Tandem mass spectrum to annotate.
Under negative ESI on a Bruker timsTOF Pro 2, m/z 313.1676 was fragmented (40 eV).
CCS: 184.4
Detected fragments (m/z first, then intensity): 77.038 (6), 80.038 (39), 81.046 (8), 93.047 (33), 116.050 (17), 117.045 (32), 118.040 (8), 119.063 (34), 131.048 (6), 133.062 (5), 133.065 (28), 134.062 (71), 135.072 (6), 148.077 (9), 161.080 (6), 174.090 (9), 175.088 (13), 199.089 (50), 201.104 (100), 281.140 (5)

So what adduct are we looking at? [M-H]-. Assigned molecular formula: C17H22N4O2. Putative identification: 4-{[(4R)-2-(1H-imidazol-2-yl)-4-methoxypyrrolidin-1-yl]methyl}-N-methylbenzamide. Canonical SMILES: CNC(=O)c1ccc(CN2CC(OC)CC2c2ncc[nH]2)cc1.
